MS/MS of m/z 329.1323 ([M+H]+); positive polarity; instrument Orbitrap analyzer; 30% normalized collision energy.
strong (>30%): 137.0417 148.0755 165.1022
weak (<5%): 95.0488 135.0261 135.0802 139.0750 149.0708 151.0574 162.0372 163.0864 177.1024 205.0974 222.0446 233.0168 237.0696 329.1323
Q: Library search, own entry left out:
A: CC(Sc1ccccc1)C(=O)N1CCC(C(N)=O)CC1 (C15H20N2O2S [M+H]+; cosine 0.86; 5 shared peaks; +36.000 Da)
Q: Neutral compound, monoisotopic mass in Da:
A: 328.1245
Q: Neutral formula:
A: C18H20N2O2S
Q: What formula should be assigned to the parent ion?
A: C18H21N2O2S+
Q: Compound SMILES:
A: c1cccc(SCC(=O)NN=Cc2ccc(C)c(OC)c2)c1C
